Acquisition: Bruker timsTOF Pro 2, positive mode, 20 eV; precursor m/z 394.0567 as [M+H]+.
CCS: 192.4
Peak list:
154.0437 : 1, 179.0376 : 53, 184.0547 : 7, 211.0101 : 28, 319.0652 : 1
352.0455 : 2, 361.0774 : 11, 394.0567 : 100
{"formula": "C16H16ClN5OS2", "fragments": "184.0547 C7H10N3OS+; 179.0376 C9H8ClN2+", "smiles": "CC(=O)N(c1nnc(SCc2nc3cc(Cl)ccc3n2C)s1)C1CC1"}
